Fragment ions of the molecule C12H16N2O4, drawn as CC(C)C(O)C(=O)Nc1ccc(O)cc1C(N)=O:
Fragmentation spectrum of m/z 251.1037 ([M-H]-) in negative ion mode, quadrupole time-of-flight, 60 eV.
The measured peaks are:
90.0348	3
107.0384	52
118.0304	31
132.0326	100
133.0418	51
